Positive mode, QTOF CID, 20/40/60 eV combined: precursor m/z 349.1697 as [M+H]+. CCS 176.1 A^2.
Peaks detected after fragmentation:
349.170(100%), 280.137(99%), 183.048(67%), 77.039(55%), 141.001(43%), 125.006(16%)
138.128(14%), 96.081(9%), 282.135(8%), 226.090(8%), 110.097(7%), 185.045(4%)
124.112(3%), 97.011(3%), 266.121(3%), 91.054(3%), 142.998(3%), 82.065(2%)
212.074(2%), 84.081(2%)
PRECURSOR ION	C17H25N4O2S+
FORMULA	C17H24N4O2S
GROUPS	tertiary amine, benzene ring, piperidine
SMILES	O=S(=O)(CCCN1CCCCC1Cn1cncn1)c1ccccc1
